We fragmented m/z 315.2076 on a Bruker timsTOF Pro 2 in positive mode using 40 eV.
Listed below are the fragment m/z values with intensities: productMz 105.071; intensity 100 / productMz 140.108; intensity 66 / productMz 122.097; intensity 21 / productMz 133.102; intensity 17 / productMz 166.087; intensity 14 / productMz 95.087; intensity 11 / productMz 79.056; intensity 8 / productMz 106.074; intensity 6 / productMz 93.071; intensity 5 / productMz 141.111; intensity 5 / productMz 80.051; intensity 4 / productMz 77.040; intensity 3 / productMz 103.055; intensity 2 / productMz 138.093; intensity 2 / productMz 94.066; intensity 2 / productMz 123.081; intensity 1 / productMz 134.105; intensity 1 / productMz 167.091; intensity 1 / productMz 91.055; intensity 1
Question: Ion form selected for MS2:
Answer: [M+H]+
Question: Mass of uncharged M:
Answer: 314.1994
Question: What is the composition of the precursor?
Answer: C19H27N2O2+
Question: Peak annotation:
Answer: 166.087 C9H12NO2+, 140.108 C8H14NO+, 133.102 C10H13+, 122.097 C8H12N+, 105.071 C8H9+
Question: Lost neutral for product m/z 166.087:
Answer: C10H15N
Question: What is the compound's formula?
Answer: C19H26N2O2
Question: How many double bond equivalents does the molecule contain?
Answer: 8
Question: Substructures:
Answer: urea; benzene ring; pyrrolidine
Question: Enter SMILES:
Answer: CCC(NC(=O)N1CC2C3CCC(O3)C2C1)c1ccc(C)cc1
Question: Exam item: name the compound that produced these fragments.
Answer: N-[1-(4-methylphenyl)propyl]-10-oxa-4-azatricyclo[5.2.1.0,2,6]decane-4-carboxamide
